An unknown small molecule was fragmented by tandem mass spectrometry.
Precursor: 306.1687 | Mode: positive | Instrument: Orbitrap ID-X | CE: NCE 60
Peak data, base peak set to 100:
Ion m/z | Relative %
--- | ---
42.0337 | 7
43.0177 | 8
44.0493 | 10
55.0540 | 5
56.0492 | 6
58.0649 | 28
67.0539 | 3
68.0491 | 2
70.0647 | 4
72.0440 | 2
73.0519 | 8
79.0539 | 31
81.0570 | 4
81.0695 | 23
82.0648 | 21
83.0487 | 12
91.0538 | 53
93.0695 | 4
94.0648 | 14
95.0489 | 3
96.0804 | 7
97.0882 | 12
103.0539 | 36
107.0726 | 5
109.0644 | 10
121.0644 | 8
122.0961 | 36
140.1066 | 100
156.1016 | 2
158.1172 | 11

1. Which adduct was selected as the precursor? [M+H]+
2. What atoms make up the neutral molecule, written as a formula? C17H23NO4
3. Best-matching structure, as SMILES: CN1C2CC(OC(=O)C(CO)c3ccccc3)CC1C(O)C2
4. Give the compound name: anisodamine
